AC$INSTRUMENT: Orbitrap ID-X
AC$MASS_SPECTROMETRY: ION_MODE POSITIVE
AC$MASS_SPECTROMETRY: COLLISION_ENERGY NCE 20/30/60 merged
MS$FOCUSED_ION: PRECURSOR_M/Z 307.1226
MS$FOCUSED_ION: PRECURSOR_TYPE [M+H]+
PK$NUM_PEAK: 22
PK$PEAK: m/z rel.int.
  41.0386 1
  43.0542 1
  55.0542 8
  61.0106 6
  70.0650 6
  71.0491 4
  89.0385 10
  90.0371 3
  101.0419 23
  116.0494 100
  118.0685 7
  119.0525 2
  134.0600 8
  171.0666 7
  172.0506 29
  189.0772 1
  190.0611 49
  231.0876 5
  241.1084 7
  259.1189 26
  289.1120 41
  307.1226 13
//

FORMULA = C14H18N4O2S
GROUPS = amide, alcohol, thioether, pyridine, pyrazole
NAME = N-)1-hydroxy-4-(methylsulfanyl)butan-2-yl(-3-(pyridin-2-yl)-1H-pyrazole-5-carboxamide
SMILES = CSCCC(CO)NC(=O)c1cc(-c2ccccn2)n[nH]1
